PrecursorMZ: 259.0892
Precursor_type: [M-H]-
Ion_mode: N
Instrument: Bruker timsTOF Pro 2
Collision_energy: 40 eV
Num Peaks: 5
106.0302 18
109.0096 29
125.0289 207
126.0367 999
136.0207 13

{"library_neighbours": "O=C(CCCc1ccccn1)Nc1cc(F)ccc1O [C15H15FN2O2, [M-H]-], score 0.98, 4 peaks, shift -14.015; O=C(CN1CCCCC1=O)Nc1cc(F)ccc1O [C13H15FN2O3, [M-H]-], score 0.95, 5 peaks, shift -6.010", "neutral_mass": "260.0961", "formula": "C14H13FN2O2", "precursor_ion": "C14H12FN2O2-", "smiles": "O=C(CCc1ccccn1)Nc1cc(F)ccc1O"}
